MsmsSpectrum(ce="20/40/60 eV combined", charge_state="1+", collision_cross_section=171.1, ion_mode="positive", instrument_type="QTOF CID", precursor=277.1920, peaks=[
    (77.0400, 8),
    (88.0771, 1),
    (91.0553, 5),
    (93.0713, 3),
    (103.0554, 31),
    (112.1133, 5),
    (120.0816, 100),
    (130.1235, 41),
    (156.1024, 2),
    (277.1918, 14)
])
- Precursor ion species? [M+H]+
- Elemental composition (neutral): C16H24N2O2
- Assigned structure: CCC1CN(C(=O)C(N)Cc2ccccc2)CC(C)O1
